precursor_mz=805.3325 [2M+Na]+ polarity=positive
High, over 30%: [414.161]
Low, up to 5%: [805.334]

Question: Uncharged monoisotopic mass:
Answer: 391.1707
Question: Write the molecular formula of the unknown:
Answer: C20H23F2N3O3
Question: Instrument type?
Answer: Bruker timsTOF Pro 2
Question: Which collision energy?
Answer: stepped 20/40/60 eV
Question: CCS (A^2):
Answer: 275.2
